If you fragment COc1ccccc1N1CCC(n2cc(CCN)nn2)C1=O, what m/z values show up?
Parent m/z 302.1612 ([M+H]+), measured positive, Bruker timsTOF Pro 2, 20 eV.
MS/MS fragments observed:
68.050	8
85.076	4
111.092	66
121.053	4
123.092	18
124.076	5
136.076	100
139.087	14
150.092	4
151.087	58
162.092	14
188.070	5
190.087	6
192.102	3
205.098	5
217.133	3
245.129	63
257.129	11
274.156	32
302.162	60
